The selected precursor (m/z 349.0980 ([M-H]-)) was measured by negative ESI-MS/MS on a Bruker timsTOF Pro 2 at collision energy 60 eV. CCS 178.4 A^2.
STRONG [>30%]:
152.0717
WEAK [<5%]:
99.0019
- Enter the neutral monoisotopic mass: 350.1049
- Formulas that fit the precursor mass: C15H18N4O4S (+1.1 ppm), C12H22ClF3N2O2S (+2.9 ppm), C13H25Cl2FO5 (-2.9 ppm), C17H19ClN2O4 (+5.5 ppm), C15H18F4N2OS (-6.6 ppm); 103 CHNOPSFCl formulas within 10 ppm
- Composition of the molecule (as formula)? C15H18N4O4S
- Report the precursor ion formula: C15H17N4O4S-
- 2D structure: NC(=O)c1cnc(NC(=O)CCN2C(=O)C3CCCCC3C2=O)s1
